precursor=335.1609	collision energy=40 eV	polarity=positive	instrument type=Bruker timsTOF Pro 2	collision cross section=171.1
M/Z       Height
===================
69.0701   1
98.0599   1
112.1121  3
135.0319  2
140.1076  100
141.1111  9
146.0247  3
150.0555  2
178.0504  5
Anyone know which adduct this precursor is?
[M+H]+
Which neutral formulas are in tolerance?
C17H22N2O5 (+2.2 ppm), C15H19FN6O2 (-5.2 ppm), C15H21F3N2O3 (+9.6 ppm); 47 CHNOPSFCl formulas within 10 ppm
Elemental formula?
C17H22N2O5
Fragment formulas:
178.0504 C9H8NO3+, 146.0247 C8H4NO2+, 140.1076 C8H14NO+
Loss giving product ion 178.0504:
C8H15NO2
Which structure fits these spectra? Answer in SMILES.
COC(=O)Nc1cccc(C(=O)OCCN2CCCCCC2=O)c1
